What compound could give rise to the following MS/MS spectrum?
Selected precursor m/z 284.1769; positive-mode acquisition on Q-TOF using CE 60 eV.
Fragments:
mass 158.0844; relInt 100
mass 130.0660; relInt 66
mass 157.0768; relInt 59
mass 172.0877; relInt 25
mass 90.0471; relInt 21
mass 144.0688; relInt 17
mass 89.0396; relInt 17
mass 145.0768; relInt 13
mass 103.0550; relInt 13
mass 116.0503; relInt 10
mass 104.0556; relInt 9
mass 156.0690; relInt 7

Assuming [M+H]+, what neutral mass results? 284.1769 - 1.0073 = 283.1696 Da.
A 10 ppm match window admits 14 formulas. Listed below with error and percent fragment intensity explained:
C7H22FN9S -2.4 ppm, 34%
C17H21N3O +4.1 ppm, 97%
C7H19F2N9O +5.5 ppm, 58%
C10H18FN9 +9.5 ppm, 74%
The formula C17H21N3O best accounts for the observed fragments, at +4.1 ppm and RDBE 9.
Can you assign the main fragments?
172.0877 C10H10N3+, loss of C7H12O
158.0844 C10H10N2+, loss of C7H12NO
157.0768 C10H9N2+, loss of C7H13NO
145.0768 C9H9N2+, loss of C8H13NO
144.0688 C9H8N2+, loss of C8H14NO
130.0660 C9H8N+, loss of C8H14N2O
116.0503 C8H6N+, loss of C9H16N2O
90.0471 C7H6+, loss of C10H16N3O
89.0396 C7H5+, loss of C10H17N3O
Which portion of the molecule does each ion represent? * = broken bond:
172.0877 *NCc1ccc(-n2ccnc2)cc1
158.0844 *Cc1ccc(-n2ccnc2)cc1
157.0768 *Cc1ccc(-n2ccnc2)cc1
145.0768 *c1ccc(-n2ccnc2)cc1
Result: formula C17H21N3O, SMILES O=C(NCc1ccc(-n2ccnc2)cc1)C1CCCCC1
